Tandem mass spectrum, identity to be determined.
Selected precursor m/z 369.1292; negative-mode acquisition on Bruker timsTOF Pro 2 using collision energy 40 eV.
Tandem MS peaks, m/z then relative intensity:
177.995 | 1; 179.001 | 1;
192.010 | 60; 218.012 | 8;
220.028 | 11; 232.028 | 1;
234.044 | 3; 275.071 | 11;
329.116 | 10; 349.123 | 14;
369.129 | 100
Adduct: [M-H]-
Precursor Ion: C17H20ClF2N4O-
Neutral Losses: FH (hydrogen fluoride) to 349.123
Formula: C17H21ClF2N4O
Groups: tertiary amine, benzene ring, piperazine, pyrimidine, aryl chloride
Smiles: CCC1CN(Cc2nc3ccc(Cl)cc3c(=O)[nH]2)CCN1CC(F)F
